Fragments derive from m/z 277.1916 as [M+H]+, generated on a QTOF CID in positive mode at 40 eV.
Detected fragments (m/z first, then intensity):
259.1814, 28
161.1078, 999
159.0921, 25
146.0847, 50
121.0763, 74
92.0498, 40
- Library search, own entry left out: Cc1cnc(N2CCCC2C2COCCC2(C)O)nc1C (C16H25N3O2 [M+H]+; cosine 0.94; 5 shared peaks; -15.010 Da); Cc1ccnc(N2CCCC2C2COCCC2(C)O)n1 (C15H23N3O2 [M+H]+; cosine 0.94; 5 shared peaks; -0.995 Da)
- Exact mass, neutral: 276.1838
- Formula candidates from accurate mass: C16H24N2O2 (+2.0 ppm), C13H25FN2O3 (-2.2 ppm), C14H29O3P (-4.0 ppm), C15H29ClO2 (-4.7 ppm), C9H21FN8O (+7.6 ppm); 7 CHNOPSFCl formulas within 10 ppm
- Molecular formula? C16H24N2O2
- Annotated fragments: 161.1078 C10H13N2+; 146.0847 C9H10N2+; 121.0763 C7H9N2+; 92.0498 C6H6N+
- Molecular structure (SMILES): Cc1ccnc(N2CCCC2C2COCCC2(C)O)c1
